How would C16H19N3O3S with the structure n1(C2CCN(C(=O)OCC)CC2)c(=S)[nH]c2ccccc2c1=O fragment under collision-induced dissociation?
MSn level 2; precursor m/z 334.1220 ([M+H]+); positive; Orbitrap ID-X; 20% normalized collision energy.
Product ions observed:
HIGH, above 30% of base peak: [288.080 [C14H14N3O2S+]]
MID, 5-30%: [156.102 [C8H14NO2+] / 128.070 [C6H10NO2+] / 84.081 [C5H10N+]]
LOW, below 5%: [179.027 [C8H7N2OS+]]
